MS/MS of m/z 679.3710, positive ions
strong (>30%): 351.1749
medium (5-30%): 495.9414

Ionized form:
[2M+Na]+
Which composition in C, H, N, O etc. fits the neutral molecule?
C18H24N4O2
Instrument:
Bruker timsTOF Pro 2
Energy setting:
40 eV
CCS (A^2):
266.1
